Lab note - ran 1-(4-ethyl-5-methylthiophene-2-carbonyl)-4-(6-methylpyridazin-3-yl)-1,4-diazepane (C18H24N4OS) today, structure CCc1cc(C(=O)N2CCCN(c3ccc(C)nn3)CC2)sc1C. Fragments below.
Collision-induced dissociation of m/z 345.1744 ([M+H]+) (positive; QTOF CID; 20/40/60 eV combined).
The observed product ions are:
81.0704 / 2, 91.0547 / 8, 97.0111 / 2 (C5H5S+), 110.0190 / 3 (C6H6S+), 113.1077 / 3
153.0375 / 100 (C8H9OS+), 155.0340 / 5, 219.1248 / 6 (C11H15N4O+), 345.1756 / 49 (C18H25N4OS+)
Collision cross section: 179.7
